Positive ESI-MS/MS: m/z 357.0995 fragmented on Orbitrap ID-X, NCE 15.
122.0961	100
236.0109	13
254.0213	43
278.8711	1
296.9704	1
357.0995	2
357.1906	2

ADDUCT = [M+H]+
FORMULA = C19H17ClN2O3
PRECURSOR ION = C19H18ClN2O3+
GROUPS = amide, benzene ring, pyridine, aryl chloride
SMILES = c1ccccc1N(CC)C(=O)c1c(O)c2c(Cl)cccc2n(C)c1=O
NAME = Laquinimod
